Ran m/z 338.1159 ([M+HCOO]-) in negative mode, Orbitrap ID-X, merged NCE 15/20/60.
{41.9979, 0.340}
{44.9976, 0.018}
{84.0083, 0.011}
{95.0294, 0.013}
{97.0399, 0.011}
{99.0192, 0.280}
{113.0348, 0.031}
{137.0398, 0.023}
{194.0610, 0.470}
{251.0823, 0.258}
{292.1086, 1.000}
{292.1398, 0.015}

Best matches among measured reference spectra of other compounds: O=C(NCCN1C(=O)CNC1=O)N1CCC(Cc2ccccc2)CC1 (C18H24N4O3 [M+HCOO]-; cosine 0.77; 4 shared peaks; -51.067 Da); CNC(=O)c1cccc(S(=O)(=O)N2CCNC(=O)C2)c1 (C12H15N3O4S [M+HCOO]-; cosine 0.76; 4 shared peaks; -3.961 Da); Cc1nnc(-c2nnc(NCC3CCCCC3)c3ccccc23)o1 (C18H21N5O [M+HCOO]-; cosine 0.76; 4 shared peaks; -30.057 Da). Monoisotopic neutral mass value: 293.1176. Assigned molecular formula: C14H16FN3O3. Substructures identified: alcohol; urea; benzene ring; aryl fluoride. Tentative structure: c1cc(F)ccc1C(C)(O)CNC(=O)Nc1conc1C.
